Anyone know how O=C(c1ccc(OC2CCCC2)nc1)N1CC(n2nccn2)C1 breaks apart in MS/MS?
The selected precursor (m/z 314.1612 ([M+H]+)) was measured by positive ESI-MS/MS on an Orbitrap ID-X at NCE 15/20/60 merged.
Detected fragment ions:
56.049,2.2 <C3H6N+>
95.036,2.3 <C5H5NO+>
106.029,3.1 <C6H4NO+>
122.023,34.8 <C6H4NO2+>
123.055,2.7 <C6H7N2O+>
124.039,8.5 <C6H6NO2+>
125.082,2.9 <C5H9N4+>
151.050,26.3 <C7H7N2O2+>
246.099,100.0 <C11H12N5O2+>
314.162,3.6 <C16H20N5O2+>
